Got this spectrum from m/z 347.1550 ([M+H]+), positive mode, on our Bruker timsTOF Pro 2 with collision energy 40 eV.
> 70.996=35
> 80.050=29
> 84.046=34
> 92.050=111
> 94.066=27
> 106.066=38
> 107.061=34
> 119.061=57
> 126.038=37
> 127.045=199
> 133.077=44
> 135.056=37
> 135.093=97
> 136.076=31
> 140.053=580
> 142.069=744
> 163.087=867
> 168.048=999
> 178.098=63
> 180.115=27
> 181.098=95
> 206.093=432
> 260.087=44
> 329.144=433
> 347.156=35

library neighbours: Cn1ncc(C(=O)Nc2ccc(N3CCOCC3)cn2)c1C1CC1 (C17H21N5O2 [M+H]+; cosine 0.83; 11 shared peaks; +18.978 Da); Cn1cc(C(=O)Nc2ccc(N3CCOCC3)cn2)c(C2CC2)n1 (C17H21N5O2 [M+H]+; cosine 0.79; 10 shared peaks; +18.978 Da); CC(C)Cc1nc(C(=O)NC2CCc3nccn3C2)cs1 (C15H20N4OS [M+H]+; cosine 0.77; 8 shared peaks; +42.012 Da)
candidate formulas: C15H27N2O3PS (-0.8 ppm), C17H22N4O2S (+4.0 ppm), C13H27FO7S (+4.5 ppm), C11H27FN4O3S2 (-9.1 ppm), C9H21F3N8OS (-9.8 ppm); 67 CHNOPSFCl formulas within 10 ppm
formula: C17H22N4O2S
precursor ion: C17H23N4O2S+
smiles: Cc1nc(C(C)C)sc1C(=O)Nc1ccc(N2CCOCC2)cn1
